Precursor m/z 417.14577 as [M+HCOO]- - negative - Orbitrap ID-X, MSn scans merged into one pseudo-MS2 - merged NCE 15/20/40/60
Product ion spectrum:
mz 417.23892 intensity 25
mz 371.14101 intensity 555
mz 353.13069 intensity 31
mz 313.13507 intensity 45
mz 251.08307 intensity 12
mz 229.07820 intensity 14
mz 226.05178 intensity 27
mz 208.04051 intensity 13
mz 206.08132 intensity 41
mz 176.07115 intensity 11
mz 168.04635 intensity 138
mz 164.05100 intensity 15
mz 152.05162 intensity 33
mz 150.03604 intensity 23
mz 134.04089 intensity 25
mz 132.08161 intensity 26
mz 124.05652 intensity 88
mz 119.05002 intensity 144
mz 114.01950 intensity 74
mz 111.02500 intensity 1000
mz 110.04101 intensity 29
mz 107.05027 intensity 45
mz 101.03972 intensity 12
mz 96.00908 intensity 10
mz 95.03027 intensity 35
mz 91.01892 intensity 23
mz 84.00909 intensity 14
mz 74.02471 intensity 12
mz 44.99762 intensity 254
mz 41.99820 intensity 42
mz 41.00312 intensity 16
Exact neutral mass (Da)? 372.1485. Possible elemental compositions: C12H22F6N2O4 (-2.2 ppm), C20H21FN2O4 (-2.6 ppm), C22H25ClO3 (-4.4 ppm); 48 CHNOPSFCl formulas within 5 ppm. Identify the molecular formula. C20H21FN2O4. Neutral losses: CH2O2 (formic acid from the adduct) to 371.14101. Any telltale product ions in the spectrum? 41.99820 = cyanate. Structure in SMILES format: O=C(COc1ccc(F)cc1)NCC(=O)N1CCOC(c2ccccc2)C1.
